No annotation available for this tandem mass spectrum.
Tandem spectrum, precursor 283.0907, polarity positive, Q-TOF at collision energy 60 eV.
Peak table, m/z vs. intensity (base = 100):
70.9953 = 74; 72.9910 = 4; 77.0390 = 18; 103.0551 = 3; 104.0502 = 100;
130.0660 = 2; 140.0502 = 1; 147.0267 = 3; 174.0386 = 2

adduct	[M+H]+
precursor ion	C16H15N2OS+
formula	C16H14N2OS
rdbe	11
groups	benzene ring, pyridine, thiazole
smiles	Cc1ccc(OCc2csc(-c3ccccc3)n2)nc1
name	5-methyl-2-[(2-phenyl-1,3-thiazol-4-yl)methoxy]pyridine
